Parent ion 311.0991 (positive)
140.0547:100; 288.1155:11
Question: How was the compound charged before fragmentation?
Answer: [M+H]+
Question: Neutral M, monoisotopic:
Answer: 310.0922
Question: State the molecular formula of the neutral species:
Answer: C13H18N4OS2
Question: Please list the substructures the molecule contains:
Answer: urea; thiazole
Question: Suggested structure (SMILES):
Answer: CCC(NC(=O)NCc1csc(C)n1)c1nc(C)cs1
Question: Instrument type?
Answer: Bruker timsTOF Pro 2
Question: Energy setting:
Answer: 20 eV
Question: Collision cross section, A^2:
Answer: 120.8
